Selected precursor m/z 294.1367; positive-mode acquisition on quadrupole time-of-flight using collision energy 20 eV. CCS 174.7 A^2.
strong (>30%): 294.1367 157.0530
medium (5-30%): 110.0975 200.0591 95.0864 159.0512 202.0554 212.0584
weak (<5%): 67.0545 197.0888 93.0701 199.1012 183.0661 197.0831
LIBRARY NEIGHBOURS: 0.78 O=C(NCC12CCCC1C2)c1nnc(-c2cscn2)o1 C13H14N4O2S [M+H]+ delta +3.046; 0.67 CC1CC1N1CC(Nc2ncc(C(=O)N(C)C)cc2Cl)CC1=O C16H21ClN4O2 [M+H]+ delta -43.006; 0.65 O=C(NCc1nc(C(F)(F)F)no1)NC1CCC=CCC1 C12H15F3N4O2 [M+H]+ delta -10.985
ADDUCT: [M+H]+
FORMULA: C15H20ClN3O
PRECURSOR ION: C15H21ClN3O+
FRAGMENTS: 212.0584 C9H11ClN3O+; 200.0591 C8H11ClN3O+; 157.0530 C7H10ClN2+; 110.0975 C7H12N+; 95.0864 C7H11+; 67.0545 C5H7+
SMILES: CC(C)c1ncc(Cl)c(C(=O)NC(C2CC2)C2CC2)n1
